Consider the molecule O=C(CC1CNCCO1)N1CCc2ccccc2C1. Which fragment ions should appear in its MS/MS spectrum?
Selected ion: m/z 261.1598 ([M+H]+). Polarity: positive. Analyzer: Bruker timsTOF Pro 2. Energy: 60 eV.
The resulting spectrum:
77.0394, 12 <C6H5+>
79.0548, 12 <C6H7+>
86.0608, 14 <C4H8NO+>
91.0549, 33 <C7H7+>
96.0451, 25 <C5H6NO+>
103.0548, 16 <C8H7+>
105.0704, 100 <C8H9+>
115.0548, 80 <C9H7+>
117.0578, 33 <C8H7N+>
117.0703, 68 <C9H9+>
128.0627, 10
129.0698, 11
130.0662, 37 <C9H8N+>
132.0813, 52 <C9H10N+>
142.0681, 13
156.0813, 18 <C11H10N+>
157.0890, 12 <C11H11N+>
170.0969, 44 <C12H12N+>
172.1126, 55 <C12H14N+>
200.1075, 9 <C13H14NO+>
